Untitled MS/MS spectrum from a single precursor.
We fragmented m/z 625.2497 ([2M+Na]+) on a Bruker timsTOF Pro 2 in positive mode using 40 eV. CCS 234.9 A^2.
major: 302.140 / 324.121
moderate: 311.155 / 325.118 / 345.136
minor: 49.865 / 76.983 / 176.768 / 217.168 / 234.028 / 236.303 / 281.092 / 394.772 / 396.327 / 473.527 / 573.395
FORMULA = C17H19NO4
NAME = rac-(3aR,6aR)-5-[(5-methyl-1-benzofuran-2-yl)methyl]-hexahydro-1H-furo[3,4-c]pyrrole-3a-carboxylic acid
SMILES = C12(C(=O)O)COCC1CN(Cc1cc3cc(C)ccc3o1)C2
